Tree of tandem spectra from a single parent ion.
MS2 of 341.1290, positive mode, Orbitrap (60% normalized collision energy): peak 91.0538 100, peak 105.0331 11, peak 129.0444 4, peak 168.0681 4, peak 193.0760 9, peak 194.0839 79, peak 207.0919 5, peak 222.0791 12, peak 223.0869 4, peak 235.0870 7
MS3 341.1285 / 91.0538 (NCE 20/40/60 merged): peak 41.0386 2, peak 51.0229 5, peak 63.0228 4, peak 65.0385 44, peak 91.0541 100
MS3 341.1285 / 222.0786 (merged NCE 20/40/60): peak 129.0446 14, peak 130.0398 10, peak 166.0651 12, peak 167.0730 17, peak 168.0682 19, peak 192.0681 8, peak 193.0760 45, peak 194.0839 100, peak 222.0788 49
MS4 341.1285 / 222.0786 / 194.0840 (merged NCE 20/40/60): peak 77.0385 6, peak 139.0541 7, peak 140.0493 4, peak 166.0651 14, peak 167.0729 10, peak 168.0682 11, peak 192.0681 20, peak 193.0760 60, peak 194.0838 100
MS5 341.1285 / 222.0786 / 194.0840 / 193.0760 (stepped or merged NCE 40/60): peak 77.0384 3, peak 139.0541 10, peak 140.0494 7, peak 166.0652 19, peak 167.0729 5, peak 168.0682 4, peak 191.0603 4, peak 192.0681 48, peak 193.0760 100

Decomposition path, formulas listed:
C22H17N2O2+, minus C15H10N2O2 gives C7H7+
C22H17N2O2+, minus C8H7O gives C14H10N2O+, minus CO gives C13H10N2+, minus H gives C13H9N2+
Q: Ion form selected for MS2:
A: [M+H]+
Q: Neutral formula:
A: C22H16N2O2
Q: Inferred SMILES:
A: O=C(COc1cccc(-c2cnc3ccccc3n2)c1)c1ccccc1
Q: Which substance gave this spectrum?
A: 1-phenyl-2-(3-quinoxalin-2-ylphenoxy)ethanone
